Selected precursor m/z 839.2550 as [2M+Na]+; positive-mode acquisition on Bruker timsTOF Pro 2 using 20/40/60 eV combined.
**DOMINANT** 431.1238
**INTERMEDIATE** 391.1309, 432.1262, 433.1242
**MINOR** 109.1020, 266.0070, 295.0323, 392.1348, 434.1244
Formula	C17H23F3N2O4S
Fragments	109.1020 C8H13+
Rdbe	6
Smiles	C1(CNS(=O)(=O)c2ccc(C(=O)NCC(F)(F)F)cc2)(C(O)C(C)C)CC1
